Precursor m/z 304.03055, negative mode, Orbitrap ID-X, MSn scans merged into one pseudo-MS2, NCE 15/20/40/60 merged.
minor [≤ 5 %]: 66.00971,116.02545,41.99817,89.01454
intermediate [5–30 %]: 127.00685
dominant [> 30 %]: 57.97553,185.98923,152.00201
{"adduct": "[M-H]-", "neutral_mass": "305.0390", "formula": "C14H12ClN3OS", "fragments": "185.98923 C6H5ClN3S-, 127.00685 C5H4ClN2-, 57.97553 CNS-", "smiles": "c1ccccc1CC(=O)NC(=S)Nc1ccc(Cl)cn1", "name": "N-(5-chloro-2-pyridinyl)-N'-(phenylacetyl)thiourea"}
